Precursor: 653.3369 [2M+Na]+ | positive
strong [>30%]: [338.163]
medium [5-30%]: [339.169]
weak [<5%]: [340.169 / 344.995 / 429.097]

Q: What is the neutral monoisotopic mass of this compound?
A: 315.1747
Q: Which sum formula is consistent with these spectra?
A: C18H22FN3O
Q: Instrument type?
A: Bruker timsTOF Pro 2
Q: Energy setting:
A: 20 eV
Q: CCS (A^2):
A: 236.4
